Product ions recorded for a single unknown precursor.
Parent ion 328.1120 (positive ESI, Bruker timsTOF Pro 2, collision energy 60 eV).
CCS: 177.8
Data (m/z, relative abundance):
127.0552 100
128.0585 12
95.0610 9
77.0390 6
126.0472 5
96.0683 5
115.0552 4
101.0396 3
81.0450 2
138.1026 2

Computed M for [M+H]+: 328.1120 - 1.0073 = 327.1047
Mass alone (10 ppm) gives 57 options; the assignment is C17H17N3O2S, error +1.8 ppm, RDBE 11.
Fragment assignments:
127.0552 C10H7+, loss of C7H11N3O2S
126.0472 C10H6+, loss of C7H12N3O2S
95.0610 C5H7N2+, loss of C12H11NO2S
77.0390 C6H5+, loss of C11H13N3O2S; phenyl
Possible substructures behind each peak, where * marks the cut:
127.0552 *c1cccc2ccccc12
126.0472 *c1cccc2ccccc12
95.0610 *c1cc(*)nc(C)n1
Result: N-(6-ethyl-2-methylpyrimidin-4-yl)naphthalene-1-sulfonamide | C17H17N3O2S | CCc1cc(NS(=O)(=O)c2cccc3ccccc23)nc(C)n1
Caveat: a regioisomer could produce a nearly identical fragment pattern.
